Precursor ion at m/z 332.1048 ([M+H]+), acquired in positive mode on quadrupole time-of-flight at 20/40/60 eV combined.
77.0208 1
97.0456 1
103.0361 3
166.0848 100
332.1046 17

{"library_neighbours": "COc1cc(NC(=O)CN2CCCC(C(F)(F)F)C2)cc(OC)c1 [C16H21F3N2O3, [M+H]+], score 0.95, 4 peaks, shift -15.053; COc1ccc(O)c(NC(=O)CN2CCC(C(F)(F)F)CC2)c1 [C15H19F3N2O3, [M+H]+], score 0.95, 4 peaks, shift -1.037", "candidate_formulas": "C14H16F3N3OS (+2.7 ppm), C14H19FNO5P (-2.9 ppm), C12H13N9OS (+3.5 ppm), C11H23ClNO6P (+7.2 ppm), C10H23Cl2N5OS (-7.6 ppm); 69 CHNOPSFCl formulas within 10 ppm", "formula": "C14H16F3N3OS", "precursor_ion": "C14H17F3N3OS+", "name": "N-(3-cyanothiophen-2-yl)-3-[3-(trifluoromethyl)piperidin-1-yl]propanamide", "smiles": "N#Cc1ccsc1NC(=O)CCN1CCCC(C(F)(F)F)C1"}
